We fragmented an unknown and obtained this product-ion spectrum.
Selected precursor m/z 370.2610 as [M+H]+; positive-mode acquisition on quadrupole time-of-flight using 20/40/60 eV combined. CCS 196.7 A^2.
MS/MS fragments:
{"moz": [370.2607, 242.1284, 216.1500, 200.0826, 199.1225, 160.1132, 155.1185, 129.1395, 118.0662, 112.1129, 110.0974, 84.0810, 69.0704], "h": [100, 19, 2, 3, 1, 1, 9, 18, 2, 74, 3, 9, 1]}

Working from [M+H]+: M = 370.2610 - 1.0073 = 369.2537 Da.
Searched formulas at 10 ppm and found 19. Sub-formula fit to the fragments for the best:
C21H31N5O +2.3 ppm, 100%
C13H35N7O3S +4.1 ppm, 87%
C16H31F4N5 +5.9 ppm, 95%
C21H31N5O (+2.3 ppm, RDBE 9) gives the best fit to the product ions.
Annotated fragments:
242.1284 C14H16N3O+, loss of C7H16N2
155.1185 C8H15N2O+, loss of C13H17N3
129.1395 C7H17N2+, loss of C14H15N3O
112.1129 C7H14N+, loss of C14H18N4O
84.0810 C5H10N+, loss of C16H22N4O; tetrahydropyridinium (piperidine type)
Structural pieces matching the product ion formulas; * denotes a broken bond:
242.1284 *C(=O)Nc1cnn(-c2ccccc2C)c1C(C)C
155.1185 *C(=O)NC1CCN(CC)CC1
129.1395 *NC1CCN(CC)CC1
112.1129 *C1CCN(CC)CC1
Final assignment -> 1-(1-ethylpiperidin-4-yl)-3-[1-(2-methylphenyl)-5-(propan-2-yl)-1H-pyrazol-4-yl]urea, C21H31N5O, CCN1CCC(NC(=O)Nc2cnn(-c3ccccc3C)c2C(C)C)CC1
